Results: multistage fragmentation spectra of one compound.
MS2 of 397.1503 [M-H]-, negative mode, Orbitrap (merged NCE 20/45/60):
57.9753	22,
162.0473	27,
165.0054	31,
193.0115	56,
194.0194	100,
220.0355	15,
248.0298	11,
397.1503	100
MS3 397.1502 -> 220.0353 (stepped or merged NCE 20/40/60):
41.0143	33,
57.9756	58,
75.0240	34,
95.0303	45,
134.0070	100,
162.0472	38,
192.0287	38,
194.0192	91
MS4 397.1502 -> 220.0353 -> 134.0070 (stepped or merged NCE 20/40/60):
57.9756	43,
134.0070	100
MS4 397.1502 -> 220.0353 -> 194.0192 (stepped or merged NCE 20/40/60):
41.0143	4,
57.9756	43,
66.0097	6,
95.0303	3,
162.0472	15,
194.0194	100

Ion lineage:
C21H22FN4OS- -(C11H15NO)-> C10H7FN3S- -(C2H2)-> C8H5FN3S-
What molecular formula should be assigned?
C21H23FN4OS
Candidate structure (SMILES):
CC(CCc1ccccc1)NC(=O)C(C)Sc1n[nH]c(-c2ccccc2F)n1
